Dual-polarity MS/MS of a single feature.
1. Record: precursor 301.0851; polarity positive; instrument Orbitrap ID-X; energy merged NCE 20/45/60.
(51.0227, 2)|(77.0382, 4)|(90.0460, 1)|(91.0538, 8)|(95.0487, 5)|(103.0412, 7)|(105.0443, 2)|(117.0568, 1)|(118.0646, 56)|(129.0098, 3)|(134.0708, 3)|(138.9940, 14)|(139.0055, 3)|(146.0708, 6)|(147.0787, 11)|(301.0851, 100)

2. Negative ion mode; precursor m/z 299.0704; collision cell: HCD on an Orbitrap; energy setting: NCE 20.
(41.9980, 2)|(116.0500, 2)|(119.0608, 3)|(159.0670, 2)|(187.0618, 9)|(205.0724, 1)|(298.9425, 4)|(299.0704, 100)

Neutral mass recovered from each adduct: 300.0778 from 301.0851 as [M+H]+, 300.0777 from 299.0704 as [M-H]-.
Question: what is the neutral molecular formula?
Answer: C15H13ClN4O
Question: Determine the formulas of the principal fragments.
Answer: from the [M-H]- precursor, 187.0618 C9H7N4O-
Question: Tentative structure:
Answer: Cn1nnc2cc(CNC(=O)c3cccc(Cl)c3)ccc21
Question: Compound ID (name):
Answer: 3-CHLORO-N-[(1-METHYL-1H-1,2,3-BENZOTRIAZOL-5-YL)METHYL]BENZAMIDE
